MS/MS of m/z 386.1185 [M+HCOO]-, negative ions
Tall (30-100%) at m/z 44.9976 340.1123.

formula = C18H19N3O2S
fragments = 340.1123 C18H18N3O2S-
neutral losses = CH2O2 (formic acid from the adduct) to 340.1123
smiles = Cc1noc(C)c1CCC(=O)NCc1cccnc1-c1cccs1
instrument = Orbitrap ID-X
collision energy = NCE 20
